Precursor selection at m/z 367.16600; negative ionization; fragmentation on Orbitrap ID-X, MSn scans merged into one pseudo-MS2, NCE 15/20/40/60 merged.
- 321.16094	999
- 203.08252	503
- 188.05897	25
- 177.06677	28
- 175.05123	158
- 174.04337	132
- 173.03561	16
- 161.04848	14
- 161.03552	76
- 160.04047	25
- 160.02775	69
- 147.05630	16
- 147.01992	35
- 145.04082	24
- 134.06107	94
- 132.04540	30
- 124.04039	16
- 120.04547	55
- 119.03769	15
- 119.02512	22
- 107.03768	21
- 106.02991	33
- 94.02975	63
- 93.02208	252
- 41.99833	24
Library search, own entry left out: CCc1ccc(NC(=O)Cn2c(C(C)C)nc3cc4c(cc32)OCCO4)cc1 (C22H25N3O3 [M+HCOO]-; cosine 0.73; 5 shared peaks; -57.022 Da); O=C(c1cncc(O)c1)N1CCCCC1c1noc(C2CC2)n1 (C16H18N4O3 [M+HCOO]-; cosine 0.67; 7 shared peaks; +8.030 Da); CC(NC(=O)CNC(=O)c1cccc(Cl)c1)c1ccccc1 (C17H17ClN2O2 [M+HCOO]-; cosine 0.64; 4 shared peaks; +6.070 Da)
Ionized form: [M+HCOO]-
Molecular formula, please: C20H22N2O2
Fragmentation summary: 321.16094 C20H21N2O2-, 203.08252 C11H11N2O2-, 175.05123 C9H7N2O2-, 174.04337 C9H6N2O2-, 93.02208 C5H3NO-
Tentative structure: Cc1ccccc1C1CC(N(C(=O)c2cncc(O)c2)C2CC2)C1
